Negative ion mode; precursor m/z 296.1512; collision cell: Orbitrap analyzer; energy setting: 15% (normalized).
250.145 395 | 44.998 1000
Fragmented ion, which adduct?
[M+HCOO]-
Provide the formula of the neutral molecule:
C14H21NO3
Peak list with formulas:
250.145 C14H20NO3-
Structure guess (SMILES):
COc1cccc(C(=O)NC(CO)CC(C)C)c1
What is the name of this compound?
N-(1-hydroxy-4-methylpentan-2-yl)-3-methoxybenzamide
